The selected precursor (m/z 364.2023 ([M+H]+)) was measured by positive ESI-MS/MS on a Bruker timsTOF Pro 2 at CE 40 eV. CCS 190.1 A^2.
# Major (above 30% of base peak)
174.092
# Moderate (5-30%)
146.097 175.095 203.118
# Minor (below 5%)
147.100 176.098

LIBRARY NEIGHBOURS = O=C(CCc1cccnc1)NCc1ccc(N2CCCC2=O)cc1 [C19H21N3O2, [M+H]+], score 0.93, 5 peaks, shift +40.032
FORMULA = C22H25N3O2
SMILES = CN1C(=O)CCc2cc(CNc3cccc(N4CCCCC4=O)c3)ccc21
